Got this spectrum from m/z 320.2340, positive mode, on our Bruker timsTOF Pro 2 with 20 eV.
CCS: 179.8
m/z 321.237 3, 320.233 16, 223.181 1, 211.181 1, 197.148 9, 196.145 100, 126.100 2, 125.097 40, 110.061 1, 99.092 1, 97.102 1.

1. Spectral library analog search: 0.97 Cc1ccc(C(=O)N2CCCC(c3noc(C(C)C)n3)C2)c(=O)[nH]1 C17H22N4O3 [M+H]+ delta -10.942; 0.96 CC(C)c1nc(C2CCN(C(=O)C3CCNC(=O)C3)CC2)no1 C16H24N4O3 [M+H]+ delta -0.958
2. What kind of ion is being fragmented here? [M+H]+
3. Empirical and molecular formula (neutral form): C18H29N3O2
4. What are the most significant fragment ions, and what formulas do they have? 196.145 C10H18N3O+; 125.097 C8H13O+
5. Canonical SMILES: Cc1nc(CN2CCN(C(=O)C3C(C)(C)C3(C)C)CC2)oc1C
6. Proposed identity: 1-[(4,5-dimethyl-1,3-oxazol-2-yl)methyl]-4-(2,2,3,3-tetramethylcyclopropanecarbonyl)piperazine
